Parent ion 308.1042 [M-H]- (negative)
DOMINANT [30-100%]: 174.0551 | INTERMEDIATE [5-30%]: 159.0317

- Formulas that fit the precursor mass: C8H17FN7O3P (+0.1 ppm), C17H15N3O3 (+0.4 ppm), C10H20F4NO3P (-0.7 ppm), C11H20ClF4NO2 (-1.3 ppm), C14H22ClF2NS (-4.8 ppm); 21 CHNOPSFCl formulas within 5 ppm
- Elemental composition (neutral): C17H15N3O3
- Detected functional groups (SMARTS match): amide, methoxy, benzene ring, pyridine
- Compound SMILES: COc1ccc(-c2cc(CNC(=O)c3ccncc3)no2)cc1
- Instrument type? Orbitrap ID-X
- Energy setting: NCE 20
